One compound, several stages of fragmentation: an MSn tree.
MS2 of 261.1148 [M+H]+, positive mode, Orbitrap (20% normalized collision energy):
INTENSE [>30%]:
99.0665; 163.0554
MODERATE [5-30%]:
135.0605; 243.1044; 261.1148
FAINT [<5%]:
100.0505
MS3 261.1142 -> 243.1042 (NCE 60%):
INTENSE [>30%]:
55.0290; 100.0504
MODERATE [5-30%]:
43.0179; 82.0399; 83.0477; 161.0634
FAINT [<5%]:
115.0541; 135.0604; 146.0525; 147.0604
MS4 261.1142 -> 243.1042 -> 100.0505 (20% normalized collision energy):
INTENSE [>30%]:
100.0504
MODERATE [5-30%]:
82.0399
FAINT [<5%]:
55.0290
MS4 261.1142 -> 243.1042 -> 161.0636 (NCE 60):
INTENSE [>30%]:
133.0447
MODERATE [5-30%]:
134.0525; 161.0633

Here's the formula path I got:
C13H14FN4O+ -(H2O)-> C13H12FN4+ -(C3H4N3)-> C10H8FN+
Q: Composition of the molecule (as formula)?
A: C13H13FN4O
Q: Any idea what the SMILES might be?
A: O=C(NCc1ncn[nH]1)C1CC1c1ccc(F)cc1
